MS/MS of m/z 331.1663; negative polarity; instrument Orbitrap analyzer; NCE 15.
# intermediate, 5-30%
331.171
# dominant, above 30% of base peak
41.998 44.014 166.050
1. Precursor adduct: [M-H]-
2. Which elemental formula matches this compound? C18H24N2O4
3. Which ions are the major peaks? 166.050 C8H8NO3-; 44.014 CH2NO-; 41.998 CNO-
4. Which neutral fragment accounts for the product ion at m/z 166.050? C10H15NO
5. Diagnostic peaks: 41.998 = cyanate
6. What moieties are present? alcohol, urea, benzene ring, furan
7. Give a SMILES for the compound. CCCCOc1ccc(NC(=O)NCCC(O)c2ccoc2)cc1
